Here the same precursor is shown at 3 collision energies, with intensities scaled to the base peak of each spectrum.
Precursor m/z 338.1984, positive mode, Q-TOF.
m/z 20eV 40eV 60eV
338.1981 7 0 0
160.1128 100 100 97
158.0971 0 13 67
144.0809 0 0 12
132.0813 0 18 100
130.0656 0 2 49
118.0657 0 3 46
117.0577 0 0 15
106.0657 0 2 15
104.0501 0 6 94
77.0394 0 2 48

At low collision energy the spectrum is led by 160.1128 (C11H14N+); at high energy, 132.0813 (C9H10N+) takes over.
{"adduct": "[M+H]+", "fragments": "160.1128 C11H14N+; 158.0971 C11H12N+; 144.0809 C10H10N+; 132.0813 C9H10N+; 130.0656 C9H8N+; 118.0657 C8H8N+; 117.0577 C8H7N+; 106.0657 C7H8N+", "formula": "C19H23N5O", "smiles": "c1cc2[nH]c(CN(C)C3CCCN(c4ccccc4)C3)cc(=O)n2n1", "name": "5-{[methyl(1-phenylpiperidin-3-yl)amino]methyl}-4H,7H-pyrazolo[1,5-a]pyrimidin-7-one"}
